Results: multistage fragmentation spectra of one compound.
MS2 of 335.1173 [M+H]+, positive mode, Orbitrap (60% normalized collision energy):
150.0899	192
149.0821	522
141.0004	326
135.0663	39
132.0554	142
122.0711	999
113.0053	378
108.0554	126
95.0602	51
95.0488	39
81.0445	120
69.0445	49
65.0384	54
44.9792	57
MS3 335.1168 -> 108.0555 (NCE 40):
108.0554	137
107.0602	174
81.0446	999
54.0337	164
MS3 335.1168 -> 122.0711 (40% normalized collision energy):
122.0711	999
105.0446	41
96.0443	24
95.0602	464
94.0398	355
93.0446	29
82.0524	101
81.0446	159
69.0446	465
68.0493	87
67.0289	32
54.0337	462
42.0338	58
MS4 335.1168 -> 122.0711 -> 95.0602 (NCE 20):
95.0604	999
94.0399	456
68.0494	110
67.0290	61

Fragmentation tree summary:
C15H19N4O3S+ -(C10H13NO3S)-> C5H6N3+
C15H19N4O3S+ -(C9H11NO3S)-> C6H8N3+ -(CHN)-> C5H7N2+
1. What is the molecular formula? C15H18N4O3S
2. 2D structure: CCOc1ccccc1S(=O)(=O)NCCn1ccn2nccc12
